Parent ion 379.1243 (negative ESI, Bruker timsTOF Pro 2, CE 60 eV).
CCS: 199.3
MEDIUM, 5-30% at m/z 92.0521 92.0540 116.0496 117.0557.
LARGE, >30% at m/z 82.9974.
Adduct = [M-H]-
Neutral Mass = 380.1307
Candidate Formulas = C13H26F2O8S (-0.2 ppm), C20H20N4O2S (+2.3 ppm), C12H16N10O5 (+2.8 ppm), C10H21F4N6O3P (-8.7 ppm); 133 CHNOPSFCl formulas within 10 ppm
Formula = C20H20N4O2S
Smiles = O=C(NCCNC(=O)c1cc(C2CC2)nn1-c1ccccc1)c1cccs1
